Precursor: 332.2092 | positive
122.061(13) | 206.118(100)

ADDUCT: [M+H]+
FORMULA: C17H25N5O2
FRAGMENTS: 206.118 C12H16NO2+; 122.061 C7H8NO+
GROUPS: amide
SMILES: Cc1nnc(C(C)NC(=O)c2cc(C)n(C3CCCOC3)c2C)[nH]1
NAME: 2,5-dimethyl-N-[1-(5-methyl-4H-1,2,4-triazol-3-yl)ethyl]-1-(oxan-3-yl)-1H-pyrrole-3-carboxamide
INSTRUMENT: Bruker timsTOF Pro 2
COLLISION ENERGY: 20/40/60 eV combined
CCS: 185.3
